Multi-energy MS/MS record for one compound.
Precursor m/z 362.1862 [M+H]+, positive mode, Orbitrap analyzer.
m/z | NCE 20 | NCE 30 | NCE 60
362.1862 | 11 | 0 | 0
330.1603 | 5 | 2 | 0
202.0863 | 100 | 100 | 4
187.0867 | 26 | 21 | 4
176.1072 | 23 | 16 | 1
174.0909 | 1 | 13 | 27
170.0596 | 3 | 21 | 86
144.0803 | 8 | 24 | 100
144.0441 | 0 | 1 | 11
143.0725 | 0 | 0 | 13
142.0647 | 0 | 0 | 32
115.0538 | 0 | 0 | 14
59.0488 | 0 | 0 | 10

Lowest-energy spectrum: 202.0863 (C12H12NO2+) on top. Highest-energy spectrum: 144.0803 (C10H10N+) on top.
Fragments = 202.0863 C12H12NO2+, 187.0867 C11H11N2O+, 176.1072 C11H14NO+, 174.0909 C11H12NO+, 170.0596 C11H8NO+, 144.0803 C10H10N+, 144.0441 C9H6NO+, 143.0725 C10H9N+
Formula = C22H23N3O2
Smiles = COCCn1c(C(=O)NCCc2c[nH]c3ccccc23)cc2ccccc21
Name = N-[2-(1H-indol-3-yl)ethyl]-1-(2-methoxyethyl)-1H-indole-2-carboxamide
